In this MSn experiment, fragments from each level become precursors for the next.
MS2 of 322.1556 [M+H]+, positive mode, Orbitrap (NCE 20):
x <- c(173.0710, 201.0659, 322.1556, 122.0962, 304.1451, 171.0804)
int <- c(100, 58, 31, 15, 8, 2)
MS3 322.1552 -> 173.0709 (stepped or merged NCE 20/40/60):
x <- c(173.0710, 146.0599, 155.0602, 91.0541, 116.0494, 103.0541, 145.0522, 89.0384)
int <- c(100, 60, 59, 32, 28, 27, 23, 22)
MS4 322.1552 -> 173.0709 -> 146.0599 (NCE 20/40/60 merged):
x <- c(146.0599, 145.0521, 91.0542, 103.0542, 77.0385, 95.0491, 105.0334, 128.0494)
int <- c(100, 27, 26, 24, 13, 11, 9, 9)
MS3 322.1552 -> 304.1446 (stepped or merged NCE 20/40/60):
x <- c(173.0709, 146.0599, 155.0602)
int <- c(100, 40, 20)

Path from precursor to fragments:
C19H20N3O2+ -(C9H11NO)-> C10H9N2O+ -(CHN)-> C9H8NO+
C19H20N3O2+ -(H2O)-> C19H18N3O+
Assigned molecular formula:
C19H19N3O2
In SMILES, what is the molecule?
Cc1ccc(NC(=O)Cc2nn(C)c(=O)c3ccccc23)c(C)c1
